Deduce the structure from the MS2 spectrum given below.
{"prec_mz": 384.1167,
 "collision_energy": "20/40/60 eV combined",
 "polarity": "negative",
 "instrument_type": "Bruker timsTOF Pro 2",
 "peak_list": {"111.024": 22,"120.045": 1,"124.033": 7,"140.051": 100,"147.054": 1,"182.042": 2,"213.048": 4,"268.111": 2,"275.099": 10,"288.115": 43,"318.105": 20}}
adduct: [M+HCOO]-
neutral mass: 339.1195
fragments: 318.105 C16H14F2N3O2-, 288.115 C15H15FN3O2-, 213.048 C9H7F2N2O2-, 140.051 C7H7FNO-
formula: C16H16F3N3O2
rdbe: 9
smiles: Cc1ccncc1CNC(=O)NCc1c(F)cccc1OC(F)F
name: 1-{[2-(difluoromethoxy)-6-fluorophenyl]methyl}-3-[(4-methylpyridin-3-yl)methyl]urea
